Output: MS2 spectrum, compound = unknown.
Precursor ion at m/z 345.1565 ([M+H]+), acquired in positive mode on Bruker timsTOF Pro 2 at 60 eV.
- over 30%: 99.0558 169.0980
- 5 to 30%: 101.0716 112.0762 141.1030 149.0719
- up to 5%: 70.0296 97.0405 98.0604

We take [M+H]+, so the intact neutral weighs 345.1565 - 1.0073 = 344.1492 Da.
My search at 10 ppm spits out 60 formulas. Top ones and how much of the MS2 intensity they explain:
C10H20N10O2S +0.2 ppm, 100%
C14H21FN4O5 -1.1 ppm, 100%
C17H20N4O4 +2.2 ppm, 100%
C15H25N2O5P -2.6 ppm, 100%
Result: C17H20N4O4 (+2.2 ppm, RDBE 10). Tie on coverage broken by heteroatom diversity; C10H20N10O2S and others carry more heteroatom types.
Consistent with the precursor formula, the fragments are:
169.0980 C8H13N2O2+, loss of C9H8N2O2
149.0719 C8H9N2O+, loss of C9H12N2O3
141.1030 C7H13N2O+, loss of C10H8N2O3
112.0762 C6H10NO+, loss of C11H11N3O3
101.0716 C4H9N2O+, loss of C13H12N2O3
99.0558 C4H7N2O+, loss of C13H14N2O3
Bond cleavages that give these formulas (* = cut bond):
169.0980 *CCCC(=O)N1CCNC(=O)C1
101.0716 *N1CCNC(=O)C1
99.0558 *N1CCNC(=O)C1
With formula C17H20N4O4, the structure that explains the spectrum is COc1ccc(-c2noc(CCCC(=O)N3CCNC(=O)C3)n2)cc1.
